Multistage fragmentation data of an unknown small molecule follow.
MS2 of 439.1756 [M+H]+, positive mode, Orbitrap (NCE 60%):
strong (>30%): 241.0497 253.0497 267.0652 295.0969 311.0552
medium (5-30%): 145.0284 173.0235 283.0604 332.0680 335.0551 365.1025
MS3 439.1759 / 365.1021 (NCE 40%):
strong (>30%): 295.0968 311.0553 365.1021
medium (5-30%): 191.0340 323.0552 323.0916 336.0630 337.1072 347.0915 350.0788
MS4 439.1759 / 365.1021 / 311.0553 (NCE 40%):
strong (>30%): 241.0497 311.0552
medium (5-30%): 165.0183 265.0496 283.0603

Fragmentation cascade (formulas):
C25H27O7+, minus C4H10O gives C21H17O6+, minus C4H6 gives C17H11O6+
Write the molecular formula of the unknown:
C25H26O7
Class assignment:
Flavones
Assigned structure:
C=C(C)C(O)Cc1c(O)cc(O)c2c(=O)c(CC=C(C)C)c(-c3ccc(O)cc3O)oc12
